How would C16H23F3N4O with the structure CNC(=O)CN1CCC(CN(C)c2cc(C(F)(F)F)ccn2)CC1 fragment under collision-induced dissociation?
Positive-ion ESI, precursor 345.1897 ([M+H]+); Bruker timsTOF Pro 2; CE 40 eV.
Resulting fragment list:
**strong (>30%)** 110.097 [C7H12N+] / 169.134 [C9H17N2O+]
**medium (5-30%)** 101.071 [C4H9N2O+] / 189.064 [C8H8F3N2+]
**weak (<5%)** 82.065 [C5H8N+] / 98.096 [C6H12N+] / 138.093 [C8H12NO+] / 243.111 [C12H14F3N2+] / 286.154 [C14H19F3N3+]
